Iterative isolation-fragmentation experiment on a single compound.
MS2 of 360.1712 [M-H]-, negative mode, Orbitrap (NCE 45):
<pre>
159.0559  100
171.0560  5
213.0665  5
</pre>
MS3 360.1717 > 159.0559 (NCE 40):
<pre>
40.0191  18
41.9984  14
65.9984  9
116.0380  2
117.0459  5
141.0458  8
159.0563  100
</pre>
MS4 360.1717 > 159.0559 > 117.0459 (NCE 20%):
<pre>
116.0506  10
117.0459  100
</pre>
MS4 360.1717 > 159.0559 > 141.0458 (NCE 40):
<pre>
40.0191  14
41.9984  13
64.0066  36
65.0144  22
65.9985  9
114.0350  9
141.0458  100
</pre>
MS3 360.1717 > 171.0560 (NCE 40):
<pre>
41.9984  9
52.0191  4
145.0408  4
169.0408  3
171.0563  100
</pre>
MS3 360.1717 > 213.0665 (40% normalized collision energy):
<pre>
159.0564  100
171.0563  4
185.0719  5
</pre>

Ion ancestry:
C22H22N3O2- -(C13H15NO)-> C9H7N2O- -(C2H2O)-> C7H5N2-
C22H22N3O2- -(C13H15NO)-> C9H7N2O- -(H2O)-> C9H5N2-
C22H22N3O2- -(C12H15NO)-> C10H7N2O-
C22H22N3O2- -(C10H13N)-> C12H9N2O2-
Formula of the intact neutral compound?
C22H23N3O2
Connectivity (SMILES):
CC1CN(C(=O)CCCc2nc3ccccc3c(=O)[nH]2)Cc2ccccc21
